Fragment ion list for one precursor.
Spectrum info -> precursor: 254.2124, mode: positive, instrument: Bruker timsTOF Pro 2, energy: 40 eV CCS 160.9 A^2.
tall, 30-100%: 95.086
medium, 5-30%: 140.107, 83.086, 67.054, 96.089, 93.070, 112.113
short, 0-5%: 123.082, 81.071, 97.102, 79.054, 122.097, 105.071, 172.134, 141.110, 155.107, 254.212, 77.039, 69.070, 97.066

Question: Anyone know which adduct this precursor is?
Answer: [M+H]+
Question: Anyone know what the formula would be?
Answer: C15H27NO2
Question: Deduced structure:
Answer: C1CCCCC1NC1CCCCCC1C(=O)OC
